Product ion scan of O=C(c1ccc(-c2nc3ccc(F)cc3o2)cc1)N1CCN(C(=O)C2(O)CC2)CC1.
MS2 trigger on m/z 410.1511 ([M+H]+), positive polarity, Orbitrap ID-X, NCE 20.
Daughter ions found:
240.0458|1.00 "C14H7FNO2+"
324.0669|0.09
410.1514|0.04 "C22H21FN3O4+"
